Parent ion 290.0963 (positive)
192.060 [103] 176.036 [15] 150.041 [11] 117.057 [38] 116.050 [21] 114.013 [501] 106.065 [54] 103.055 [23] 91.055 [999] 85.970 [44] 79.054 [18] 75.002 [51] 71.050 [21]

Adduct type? [M+H]+. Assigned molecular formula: C14H15N3O2S. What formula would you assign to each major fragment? 192.060 C9H10N3S+, 114.013 C3H4N3S+, 91.055 C7H7+. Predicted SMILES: O=C(Nc1nnc(Cc2ccccc2)s1)C1CCCO1. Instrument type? Bruker timsTOF Pro 2. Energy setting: 60 eV. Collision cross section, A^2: 166.2.
